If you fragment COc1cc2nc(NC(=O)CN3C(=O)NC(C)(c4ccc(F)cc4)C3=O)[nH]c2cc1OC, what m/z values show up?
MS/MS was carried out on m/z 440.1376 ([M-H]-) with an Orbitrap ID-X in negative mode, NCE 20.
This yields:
440.1377 999
218.0565 320
425.1143 80
192.0772 38
207.0569 25
